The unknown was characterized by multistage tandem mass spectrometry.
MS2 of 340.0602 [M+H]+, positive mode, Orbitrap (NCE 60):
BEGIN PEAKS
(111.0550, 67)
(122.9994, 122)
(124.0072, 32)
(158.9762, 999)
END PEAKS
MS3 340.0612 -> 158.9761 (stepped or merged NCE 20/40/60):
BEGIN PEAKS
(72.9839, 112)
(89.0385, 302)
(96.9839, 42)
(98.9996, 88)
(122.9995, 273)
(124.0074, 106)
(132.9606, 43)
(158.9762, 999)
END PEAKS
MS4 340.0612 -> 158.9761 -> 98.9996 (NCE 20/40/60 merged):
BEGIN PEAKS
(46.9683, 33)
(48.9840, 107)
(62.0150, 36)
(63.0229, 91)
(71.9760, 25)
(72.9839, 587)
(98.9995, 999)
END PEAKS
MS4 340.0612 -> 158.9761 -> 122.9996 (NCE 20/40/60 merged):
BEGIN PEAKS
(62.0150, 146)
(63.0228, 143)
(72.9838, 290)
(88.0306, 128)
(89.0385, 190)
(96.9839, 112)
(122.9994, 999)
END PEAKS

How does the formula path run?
C15H16Cl2N3O2+ -(C8H11N3O2)-> C7H5Cl2+ -(C2HCl)-> C5H4Cl+
C15H16Cl2N3O2+ -(C8H11N3O2)-> C7H5Cl2+ -(ClH)-> C7H4Cl+
Suggest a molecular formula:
C15H15Cl2N3O2
Compound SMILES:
CCN(Cc1ccc(Cl)c(Cl)c1)C(=O)c1ccnc(OC)n1
